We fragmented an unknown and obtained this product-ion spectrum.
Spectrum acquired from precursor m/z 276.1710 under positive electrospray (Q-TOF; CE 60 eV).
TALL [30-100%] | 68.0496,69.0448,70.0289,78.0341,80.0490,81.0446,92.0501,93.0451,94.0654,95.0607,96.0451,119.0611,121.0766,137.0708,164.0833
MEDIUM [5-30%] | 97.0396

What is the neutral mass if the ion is [M+H]+? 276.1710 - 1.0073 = 275.1637 Da.
Candidate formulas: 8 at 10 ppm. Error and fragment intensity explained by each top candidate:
C8H21N9S -1.2 ppm, 86%
C15H21N3O2 +1.3 ppm, 100%
C8H18FN9O +6.9 ppm, 84%
Highest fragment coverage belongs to C15H21N3O2, which deviates by +1.3 ppm and has RDBE 7.
Can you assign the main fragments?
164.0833 C8H10N3O+, loss of C7H12O
121.0766 C7H9N2+, loss of C8H13NO2
119.0611 C7H7N2+, loss of C8H15NO2
93.0451 C5H5N2+, loss of C10H17NO2
92.0501 C6H6N+, loss of C9H16N2O2
80.0490 C5H6N+, loss of C10H16N2O2
78.0341 C5H4N+, loss of C10H18N2O2
70.0289 C3H4NO+, loss of C12H18N2O
68.0496 C4H6N+, loss of C11H16N2O2
Which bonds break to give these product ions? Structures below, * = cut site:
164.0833 *NC(=O)c1cnc(C2CC2)nc1
121.0766 *c1cnc(C2CC2)nc1
119.0611 *c1cnc(C2CC2)nc1
Final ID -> CC1(C)CC(NC(=O)c2cnc(C3CC3)nc2)CCO1 | C15H21N3O2
